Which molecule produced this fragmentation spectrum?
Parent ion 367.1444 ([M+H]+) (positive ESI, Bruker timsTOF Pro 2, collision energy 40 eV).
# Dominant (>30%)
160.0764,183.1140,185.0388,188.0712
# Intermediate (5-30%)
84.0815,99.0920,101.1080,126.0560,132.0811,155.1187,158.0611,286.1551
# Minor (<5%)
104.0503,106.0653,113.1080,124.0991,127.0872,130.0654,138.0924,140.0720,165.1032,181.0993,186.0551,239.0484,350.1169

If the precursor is [M+H]+, then M = 367.1444 - 1.0073 = 366.1371 Da.
Mass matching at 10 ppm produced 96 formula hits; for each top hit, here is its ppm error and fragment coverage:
C21H19FN2O3 -2.3 ppm, 94%
C16H22N4O4S +2.6 ppm, 98%
C14H19FN8OS -4.2 ppm, 94%
The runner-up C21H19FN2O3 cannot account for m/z 286.1551, which C16H22N4O4S explains as C16H20N3O2+.
Fragment-based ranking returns C16H22N4O4S; error = +2.6 ppm, RDBE = 8.
So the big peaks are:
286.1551 C16H20N3O2+, loss of H3NO2S
188.0712 C11H10NO2+, loss of C5H13N3O2S
183.1140 C9H15N2O2+, loss of C7H8N2O2S
160.0764 C10H10NO+, loss of C6H13N3O3S
158.0611 C10H8NO+, loss of C6H15N3O3S
155.1187 C8H15N2O+, loss of C8H8N2O3S
126.0560 C6H8NO2+, loss of C10H15N3O2S
Q: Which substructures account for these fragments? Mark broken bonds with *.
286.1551 *c1cccc(N2CC(C(=O)N3CCNCC3C)CC2=O)c1
188.0712 *C(=O)C1CC(=O)N(c2cccc(*)c2)C1
183.1140 *C(=O)CC(*)C(=O)N1CCNCC1C
160.0764 *c1cccc(N2CC(*)CC2=O)c1
Compound: 3-[4-(2-methylpiperazine-1-carbonyl)-2-oxopyrrolidin-1-yl]benzene-1-sulfonamide. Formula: C16H22N4O4S. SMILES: CC1CNCCN1C(=O)C1CC(=O)N(c2cccc(S(N)(=O)=O)c2)C1.
